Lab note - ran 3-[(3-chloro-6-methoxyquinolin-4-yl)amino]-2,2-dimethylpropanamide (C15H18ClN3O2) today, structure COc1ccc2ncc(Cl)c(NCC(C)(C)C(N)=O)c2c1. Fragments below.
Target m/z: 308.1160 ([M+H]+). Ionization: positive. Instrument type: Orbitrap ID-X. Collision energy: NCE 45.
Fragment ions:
strong (>30%): 221.0478 [C11H10ClN2O+]
medium (5-30%): 235.0271 263.0951 [C14H16ClN2O+] 190.0292
weak (<5%): 209.0477 [C10H10ClN2O+]
